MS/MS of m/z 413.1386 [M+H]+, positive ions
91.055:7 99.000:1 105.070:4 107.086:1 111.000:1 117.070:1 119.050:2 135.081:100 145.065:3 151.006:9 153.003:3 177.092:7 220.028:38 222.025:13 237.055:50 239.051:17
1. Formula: C21H21ClN4O3
2. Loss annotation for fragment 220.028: C11H15NO2
3. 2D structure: COC(=O)CC(NC(=O)c1nc(C)n(-c2ccc(Cl)cc2)n1)c1ccc(C)cc1
4. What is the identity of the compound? methyl 3-{[1-(4-chlorophenyl)-5-methyl-1H-1,2,4-triazol-3-yl]formamido}-3-(4-methylphenyl)propanoate
5. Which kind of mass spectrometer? Bruker timsTOF Pro 2
6. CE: 20/40/60 eV combined
7. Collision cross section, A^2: 206.8
